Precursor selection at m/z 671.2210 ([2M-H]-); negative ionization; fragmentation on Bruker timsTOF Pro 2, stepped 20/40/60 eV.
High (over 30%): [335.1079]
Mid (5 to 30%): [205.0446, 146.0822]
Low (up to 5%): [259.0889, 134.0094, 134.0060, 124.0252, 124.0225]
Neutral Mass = 336.1144
Precursor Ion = C32H39N4O8S2-
Fragments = 205.0446 C10H9N2OS-; 146.0822 C6H12NO3-
Formula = C16H20N2O4S
Rdbe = 8
Groups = carboxylic acid, amide, methoxy, benzene ring, thiazole
Smiles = COCC(C)(CC(=O)O)NC(=O)CCc1nc2ccccc2s1
